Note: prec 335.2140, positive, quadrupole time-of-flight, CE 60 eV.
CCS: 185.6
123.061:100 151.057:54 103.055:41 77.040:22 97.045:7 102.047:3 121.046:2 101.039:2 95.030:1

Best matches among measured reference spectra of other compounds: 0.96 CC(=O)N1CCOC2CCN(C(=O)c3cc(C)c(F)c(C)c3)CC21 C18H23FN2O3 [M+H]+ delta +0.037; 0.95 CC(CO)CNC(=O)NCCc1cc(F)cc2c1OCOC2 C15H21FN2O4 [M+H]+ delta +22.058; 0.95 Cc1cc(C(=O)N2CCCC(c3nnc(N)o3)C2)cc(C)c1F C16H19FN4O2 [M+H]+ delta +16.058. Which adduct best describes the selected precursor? [M+H]+. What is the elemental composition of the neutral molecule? C19H27FN2O2. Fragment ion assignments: 151.057 C9H8FO+, 123.061 C8H8F+, 103.055 C8H7+. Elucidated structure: Cc1cc(C(=O)N2CCC(C3CC(N)CCO3)CC2)cc(C)c1F.
